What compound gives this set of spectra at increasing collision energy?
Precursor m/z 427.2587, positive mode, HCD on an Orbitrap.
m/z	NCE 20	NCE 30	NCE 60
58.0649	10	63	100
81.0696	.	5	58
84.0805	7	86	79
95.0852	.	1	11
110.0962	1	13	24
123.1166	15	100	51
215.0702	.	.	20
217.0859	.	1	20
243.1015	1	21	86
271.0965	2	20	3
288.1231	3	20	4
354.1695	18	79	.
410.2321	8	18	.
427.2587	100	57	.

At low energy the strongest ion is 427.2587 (C25H35N2O4+), but at high energy 58.0649 (C3H8N+) outgrows it.
Name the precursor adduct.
[M+H]+
Annotated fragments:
410.2321 C25H32NO4+; 354.1695 C21H24NO4+; 288.1231 C16H18NO4+; 271.0965 C16H15O4+; 243.1015 C15H15O3+; 217.0859 C13H13O3+; 215.0702 C13H11O3+; 123.1166 C9H15+
What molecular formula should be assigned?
C25H34N2O4
Structure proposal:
Cc1cc(OC(C)C(=O)NC2CC(C)(C)NC(C)(C)C2)c2c3c(c(=O)oc2c1)CCC3
